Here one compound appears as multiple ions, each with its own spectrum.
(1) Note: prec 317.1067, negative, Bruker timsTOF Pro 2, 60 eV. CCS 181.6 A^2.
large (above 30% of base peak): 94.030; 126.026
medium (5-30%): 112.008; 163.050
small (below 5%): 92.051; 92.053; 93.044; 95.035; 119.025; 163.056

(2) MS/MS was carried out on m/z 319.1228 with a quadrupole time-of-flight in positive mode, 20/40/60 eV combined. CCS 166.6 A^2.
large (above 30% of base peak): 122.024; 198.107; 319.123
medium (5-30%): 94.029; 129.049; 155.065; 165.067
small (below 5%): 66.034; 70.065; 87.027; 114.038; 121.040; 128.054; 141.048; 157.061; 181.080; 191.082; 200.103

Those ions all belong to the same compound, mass 318.1140 from 317.1067 as [M-H]-, 318.1155 from 319.1228 as [M+H]+.
Q: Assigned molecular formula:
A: C15H18N4O2S
Q: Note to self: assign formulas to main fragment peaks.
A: from the [M+H]+ precursor, 198.107 C9H16N3S+; 155.065 C7H11N2S+; 129.049 C5H9N2S+; 122.024 C6H4NO2+; 94.029 C5H4NO+
Q: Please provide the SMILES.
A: Cc1nc(N2CCN(C(=O)c3cccnc3O)CC2)sc1C
Q: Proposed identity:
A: 3-[4-(4,5-dimethyl-1,3-thiazol-2-yl)piperazine-1-carbonyl]pyridin-2-ol
